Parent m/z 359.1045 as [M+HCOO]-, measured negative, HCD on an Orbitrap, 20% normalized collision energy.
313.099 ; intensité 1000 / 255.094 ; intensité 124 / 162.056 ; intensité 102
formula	C17H15FN2O3
fragments	313.099 C17H14FN2O3-; 255.094 C15H12FN2O-; 162.056 C9H8NO2-
rdbe	11
smiles	O=C(COc1cccc2c1CCNC2=O)Nc1ccc(F)cc1
